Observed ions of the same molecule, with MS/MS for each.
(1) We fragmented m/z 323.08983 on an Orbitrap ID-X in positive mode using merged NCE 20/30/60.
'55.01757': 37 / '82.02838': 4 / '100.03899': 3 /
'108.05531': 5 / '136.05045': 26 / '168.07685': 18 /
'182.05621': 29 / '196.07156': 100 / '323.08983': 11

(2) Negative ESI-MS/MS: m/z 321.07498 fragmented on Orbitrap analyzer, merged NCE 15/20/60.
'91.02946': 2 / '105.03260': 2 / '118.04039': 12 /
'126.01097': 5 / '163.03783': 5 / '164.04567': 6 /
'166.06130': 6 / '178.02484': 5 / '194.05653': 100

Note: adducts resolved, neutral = 322.0826 from 323.08983 as [M+H]+; 322.0823 from 321.07498 as [M-H]-.
1. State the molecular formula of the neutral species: C14H15ClN4O3
2. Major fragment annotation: from the [M+H]+ precursor, 196.07156 C8H10N3O3+, 182.05621 C7H8N3O3+, 168.07685 C7H10N3O2+, 136.05045 C6H6N3O+, 108.05531 C5H6N3+
3. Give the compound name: 2-[2-AMINO-4-(METHOXYMETHYL)-6-OXO-1,6-DIHYDROPYRIMIDIN-1-YL]-N-(4-CHLOROPHENYL)ACETAMIDE
4. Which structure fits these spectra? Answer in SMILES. COCc1cc(=O)n(CC(=O)Nc2ccc(Cl)cc2)c(N)n1
